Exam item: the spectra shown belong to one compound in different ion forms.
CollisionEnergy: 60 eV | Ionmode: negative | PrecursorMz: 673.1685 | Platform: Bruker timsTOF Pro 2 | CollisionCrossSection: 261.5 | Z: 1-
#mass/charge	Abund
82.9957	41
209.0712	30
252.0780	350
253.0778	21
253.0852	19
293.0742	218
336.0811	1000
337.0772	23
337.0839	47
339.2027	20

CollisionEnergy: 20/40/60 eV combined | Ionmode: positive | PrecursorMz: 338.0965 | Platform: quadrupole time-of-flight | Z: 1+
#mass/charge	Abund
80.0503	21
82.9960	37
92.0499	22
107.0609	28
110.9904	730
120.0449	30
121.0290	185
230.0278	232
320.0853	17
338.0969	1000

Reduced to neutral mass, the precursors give 337.0879 from 673.1685 as [2M-H]-, 337.0892 from 338.0965 as [M+H]+.
- Determine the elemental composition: C18H15N3O2S
- Assign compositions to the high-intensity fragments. from the [M+H]+ precursor, 230.0278 C12H8NO2S+; 110.9904 C5H3OS+; 82.9960 C4H3S+
- Putative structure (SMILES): O=C(NCc1ccncc1)c1ccc(NC(=O)c2ccsc2)cc1
